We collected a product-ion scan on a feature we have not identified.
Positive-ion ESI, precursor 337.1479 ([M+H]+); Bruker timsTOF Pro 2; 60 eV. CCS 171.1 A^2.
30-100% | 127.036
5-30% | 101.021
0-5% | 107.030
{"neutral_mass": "336.1398", "fragments": "127.036 C7H5F2+", "formula": "C16H18F2N4O2", "rdbe": "9", "groups": "urea, benzene ring, aryl fluoride", "smiles": "Cc1noc(CCNC(=O)N(Cc2c(F)cccc2F)C2CC2)n1"}
